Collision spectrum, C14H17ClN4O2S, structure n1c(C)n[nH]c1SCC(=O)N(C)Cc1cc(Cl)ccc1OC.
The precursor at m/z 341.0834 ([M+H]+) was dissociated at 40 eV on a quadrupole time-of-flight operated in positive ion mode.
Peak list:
89.039 46 C7H5+
91.055 73 C7H7+
99.001 48 C3H3N2S+
125.016 999 C7H6Cl+
127.032 146 C7H8Cl+
128.029 84 C4H6N3S+
153.022 39
155.026 736 C8H8ClO+
CCS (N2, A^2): 179.0
